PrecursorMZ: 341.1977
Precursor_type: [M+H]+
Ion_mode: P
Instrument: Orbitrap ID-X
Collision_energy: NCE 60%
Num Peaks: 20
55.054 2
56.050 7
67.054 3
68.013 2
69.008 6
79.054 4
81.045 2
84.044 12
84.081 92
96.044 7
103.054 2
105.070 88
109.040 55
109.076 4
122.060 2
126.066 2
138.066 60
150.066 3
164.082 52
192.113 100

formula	C19H24N4O2
smiles	Cc1ccc(CC(=O)NC2CCCN(c3nc(C)cc(=O)[nH]3)C2)cc1
